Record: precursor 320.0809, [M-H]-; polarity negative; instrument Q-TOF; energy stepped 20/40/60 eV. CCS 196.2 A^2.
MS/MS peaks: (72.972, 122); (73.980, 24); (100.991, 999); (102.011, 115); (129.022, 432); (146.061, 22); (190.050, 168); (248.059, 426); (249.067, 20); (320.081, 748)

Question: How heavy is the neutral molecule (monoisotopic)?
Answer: 321.0880
Question: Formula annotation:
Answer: C15H16ClN3O3
Question: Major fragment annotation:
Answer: 248.059 C12H11ClN3O-; 129.022 C5H6ClN2-; 100.991 C3H2ClN2-
Question: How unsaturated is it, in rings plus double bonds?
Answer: 9
Question: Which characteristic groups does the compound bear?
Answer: carboxylic acid; amide; benzene ring; pyrazole; aryl chloride
Question: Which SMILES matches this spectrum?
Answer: CCn1ncc(Cl)c1C(=O)NCCc1ccc(C(=O)O)cc1
